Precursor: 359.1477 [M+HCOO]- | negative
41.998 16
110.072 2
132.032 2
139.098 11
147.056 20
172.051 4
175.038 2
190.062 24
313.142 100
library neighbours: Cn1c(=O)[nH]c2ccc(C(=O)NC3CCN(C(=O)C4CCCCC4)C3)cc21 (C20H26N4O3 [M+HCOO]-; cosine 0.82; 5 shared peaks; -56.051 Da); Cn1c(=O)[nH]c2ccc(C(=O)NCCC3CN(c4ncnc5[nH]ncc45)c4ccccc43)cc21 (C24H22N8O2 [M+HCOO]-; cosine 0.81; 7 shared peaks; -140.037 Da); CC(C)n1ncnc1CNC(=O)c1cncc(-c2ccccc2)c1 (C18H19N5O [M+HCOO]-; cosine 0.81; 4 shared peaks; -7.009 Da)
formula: C15H18N6O2
fragments: 313.142 C15H17N6O2-, 190.062 C9H8N3O2-, 147.056 C8H7N2O-
groups: amide, benzene ring, imidazole
smiles: CC(C)c1n[nH]c(CNC(=O)c2ccc3[nH]c(=O)n(C)c3c2)n1
instrument: Orbitrap ID-X
collision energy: stepped or merged NCE 15/20/60
